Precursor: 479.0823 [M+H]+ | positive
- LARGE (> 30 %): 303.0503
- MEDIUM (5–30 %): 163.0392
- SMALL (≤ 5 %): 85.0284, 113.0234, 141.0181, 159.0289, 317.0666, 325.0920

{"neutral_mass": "478.0747", "formula": "C21H18O13", "neutral_losses": "C6H8O6 (an anhydro-hexuronic acid) to 303.0503", "class": "Phenylpropanoids and polyketides > Flavonoids > Flavonoid glycosides", "name": "quercetin 3-O-glucuronide", "smiles": "O=C(O)C1OC(Oc2c(-c3ccc(O)c(O)c3)oc3cc(O)cc(O)c3c2=O)C(O)C(O)C1O", "reported_from": "Vitis vinifera, Betula pendula, Reynoutria japonica and others", "instrument": "Orbitrap ID-X", "collision_energy": "20% (normalized)"}
